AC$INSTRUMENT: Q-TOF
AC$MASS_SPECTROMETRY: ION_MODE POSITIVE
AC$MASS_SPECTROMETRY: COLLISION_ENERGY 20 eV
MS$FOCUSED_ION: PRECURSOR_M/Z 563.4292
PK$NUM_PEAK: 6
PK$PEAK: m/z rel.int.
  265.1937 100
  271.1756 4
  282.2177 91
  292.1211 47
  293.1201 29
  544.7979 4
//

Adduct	[2M+H]+
Formula	C15H27N3O2
